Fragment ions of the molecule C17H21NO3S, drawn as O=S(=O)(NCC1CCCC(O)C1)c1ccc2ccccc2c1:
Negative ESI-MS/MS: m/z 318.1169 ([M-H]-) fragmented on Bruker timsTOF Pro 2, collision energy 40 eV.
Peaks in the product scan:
mid-size peaks [5-30%] at m/z 143.051, 146.020 [C9H6S-], 174.015 [C10H6OS-].
big peaks [above 30% of base peak] at m/z 127.056 [C10H7-], 142.067, 191.018 [C10H7O2S-], 206.029 [C10H8NO2S-], 318.119 [C17H20NO3S-].
Collision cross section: 178.2
